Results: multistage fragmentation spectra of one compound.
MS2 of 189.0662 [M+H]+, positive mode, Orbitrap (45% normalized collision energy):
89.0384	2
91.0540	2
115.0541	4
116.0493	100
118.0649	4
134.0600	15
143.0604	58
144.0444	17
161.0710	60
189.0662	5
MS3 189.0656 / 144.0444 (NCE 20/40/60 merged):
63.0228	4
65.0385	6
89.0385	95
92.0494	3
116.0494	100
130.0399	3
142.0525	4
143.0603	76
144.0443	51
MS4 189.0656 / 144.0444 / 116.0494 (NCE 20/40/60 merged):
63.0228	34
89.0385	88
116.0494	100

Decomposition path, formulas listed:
C10H9N2O2+, minus CH3NO gives C9H6NO+, minus CO gives C8H6N+
Assigned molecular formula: C10H8N2O2. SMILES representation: c1cccc(-c2ncc[nH]2)c1C(=O)O. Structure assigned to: 2-(1H-imidazol-2-yl)benzoic acid.
